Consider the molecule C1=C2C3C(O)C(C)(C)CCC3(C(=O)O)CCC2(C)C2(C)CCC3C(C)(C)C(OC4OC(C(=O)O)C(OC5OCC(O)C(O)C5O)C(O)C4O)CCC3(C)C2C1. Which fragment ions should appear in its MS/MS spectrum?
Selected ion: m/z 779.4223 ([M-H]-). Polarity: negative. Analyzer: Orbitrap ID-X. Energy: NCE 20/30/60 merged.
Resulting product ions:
mz | INTENSITY | assignment
57.0342 | 4 | C3H5O-
59.0135 | 100 | C2H3O2-
71.0135 | 64 | C3H3O2-
85.0291 | 35 | C4H5O2-
89.0241 | 55 | C3H5O3-
95.0136 | 6 | C5H3O2-
101.0242 | 5 | C4H5O3-
112.0162 | 5 | C5H4O3-
113.0241 | 23 | C5H5O3-
129.0190 | 6 | C5H5O4-
131.0347 | 8 | C5H7O4-
149.0450 | 11 | C5H9O5-
157.0141 | 11 | C6H5O5-
585.3783 | 17 | C35H53O7-
629.3702 | 11 | C36H53O9-
779.4169 | 11 | C41H63O14-
